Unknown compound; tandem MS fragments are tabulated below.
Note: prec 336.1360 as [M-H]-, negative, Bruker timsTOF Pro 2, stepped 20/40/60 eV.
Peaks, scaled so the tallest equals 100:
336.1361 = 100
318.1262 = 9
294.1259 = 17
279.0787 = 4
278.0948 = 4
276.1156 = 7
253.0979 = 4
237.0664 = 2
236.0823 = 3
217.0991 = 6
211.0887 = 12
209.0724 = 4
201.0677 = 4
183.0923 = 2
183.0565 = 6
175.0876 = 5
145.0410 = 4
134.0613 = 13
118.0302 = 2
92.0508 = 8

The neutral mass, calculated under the [M-H]- assumption, is 336.1360 + 1.0073 = 337.1433 Da.
48 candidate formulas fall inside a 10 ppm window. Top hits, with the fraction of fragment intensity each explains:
C10H21FN7O3P +1.6 ppm, 91%
C19H19N3O3 +1.9 ppm, 100%
C9H17F2N9O3 +3.1 ppm, 91%
C15H23F3NO2P +4.2 ppm, 92%
C14H20ClN7O +4.4 ppm, 94%
Final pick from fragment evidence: C19H19N3O3, at +1.9 ppm, RDBE 12.
Explained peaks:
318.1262 C19H16N3O2-, loss of water (H2O)
294.1259 C17H16N3O2-, loss of ketene (C2H2O)
276.1156 C17H14N3O-, loss of C2H4O2
211.0887 C13H11N2O-, loss of C6H7NO2
183.0565 C11H7N2O-, loss of C8H11NO2
175.0876 C10H11N2O-, loss of C9H7NO2
145.0410 C8H5N2O-, loss of C11H13NO2
134.0613 C8H8NO-, loss of C11H10N2O2
92.0508 C6H6N-, loss of C13H12N2O3
The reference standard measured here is N-[2-(cyclopropylcarbamoyl)phenyl]-3-acetamidobenzamide, C19H19N3O3, C1CC1NC(=O)c1ccccc1NC(=O)c1cccc(NC(C)=O)c1.
